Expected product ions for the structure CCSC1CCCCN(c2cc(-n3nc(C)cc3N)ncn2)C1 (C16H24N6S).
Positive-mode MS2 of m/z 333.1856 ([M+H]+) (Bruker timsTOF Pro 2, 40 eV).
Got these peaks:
strong (>30%): 190.109 191.111 203.105 [C9H11N6+] 217.121 [C10H13N6+] 271.167 [C14H19N6+]
medium (5-30%): 81.071 [C6H9+] 136.078 176.095 216.125 [C11H14N5+] 229.124 243.138 333.187 [C16H25N6S+]
